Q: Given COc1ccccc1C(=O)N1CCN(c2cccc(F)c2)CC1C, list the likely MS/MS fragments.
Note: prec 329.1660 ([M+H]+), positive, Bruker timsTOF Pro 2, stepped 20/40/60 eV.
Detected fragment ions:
135.0451 100 C8H7O2+
77.0400 11
92.0269 5
329.1672 2 C19H22FN2O2+
CCS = 178.7
